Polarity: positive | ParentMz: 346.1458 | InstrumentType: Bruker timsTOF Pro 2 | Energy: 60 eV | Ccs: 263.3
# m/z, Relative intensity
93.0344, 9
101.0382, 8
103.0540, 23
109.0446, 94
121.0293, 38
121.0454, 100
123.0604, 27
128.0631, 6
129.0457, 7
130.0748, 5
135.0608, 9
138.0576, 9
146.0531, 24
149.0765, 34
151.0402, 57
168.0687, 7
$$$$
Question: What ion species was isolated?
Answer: [M+H]+
Question: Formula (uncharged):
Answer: C19H20FNO4
Question: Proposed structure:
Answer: c1cc(F)ccc1C1(NC(=O)c2occ3c2CCOC3)CCOCC1
